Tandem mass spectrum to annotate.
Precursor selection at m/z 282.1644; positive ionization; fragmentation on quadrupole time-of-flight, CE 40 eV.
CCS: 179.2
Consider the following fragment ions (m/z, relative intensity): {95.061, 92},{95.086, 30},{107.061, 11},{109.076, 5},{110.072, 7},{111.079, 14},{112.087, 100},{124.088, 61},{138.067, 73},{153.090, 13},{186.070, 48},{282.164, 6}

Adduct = [M+H]+
Formula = C14H23N3OS
Smiles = Cc1n[nH]c(C)c1NC(=O)CSCC1CCCCC1
